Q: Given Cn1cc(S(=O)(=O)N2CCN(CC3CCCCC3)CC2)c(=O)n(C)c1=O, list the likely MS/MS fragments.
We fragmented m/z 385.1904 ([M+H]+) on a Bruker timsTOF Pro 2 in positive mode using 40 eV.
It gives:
> {70.0652, 4} (C4H8N+)
> {72.0809, 3} (C4H10N+)
> {85.0759, 6} (C4H9N2+)
> {97.1012, 3} (C7H13+)
> {98.0838, 2} (C5H10N2+)
> {99.0918, 100} (C5H11N2+)
> {140.1438, 6} (C9H18N+)
> {141.0660, 13} (C6H9N2O2+)
> {149.0385, 3}
> {181.1704, 13} (C11H21N2+)
> {289.0964, 6} (C10H17N4O4S+)
> {385.1905, 16} (C17H29N4O4S+)
Ion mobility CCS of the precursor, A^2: 190.6
